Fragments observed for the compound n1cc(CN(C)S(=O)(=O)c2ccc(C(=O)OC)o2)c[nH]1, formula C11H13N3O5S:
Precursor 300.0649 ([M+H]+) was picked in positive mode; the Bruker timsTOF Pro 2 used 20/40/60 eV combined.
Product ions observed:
300.0652 489
268.0390 373
232.0278 999
188.9859 545
188.0015 237
161.0348 232
124.0398 123
113.0237 283
110.0716 213
105.0451 142
95.0132 143
81.0453 306
